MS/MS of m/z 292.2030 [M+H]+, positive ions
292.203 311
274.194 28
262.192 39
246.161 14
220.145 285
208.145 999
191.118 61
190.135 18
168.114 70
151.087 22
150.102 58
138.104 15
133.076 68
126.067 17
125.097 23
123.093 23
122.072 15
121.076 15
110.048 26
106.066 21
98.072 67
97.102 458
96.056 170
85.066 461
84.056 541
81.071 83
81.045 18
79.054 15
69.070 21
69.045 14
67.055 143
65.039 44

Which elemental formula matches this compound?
C16H25N3O2
Parent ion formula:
C16H26N3O2+
What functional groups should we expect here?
amide; pyrazole
Give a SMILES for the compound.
CC1CCC(CC(=O)Nc2cnn(CC3CCCO3)c2)C1
MS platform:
Bruker timsTOF Pro 2
CE:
40 eV
Collision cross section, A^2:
181.6
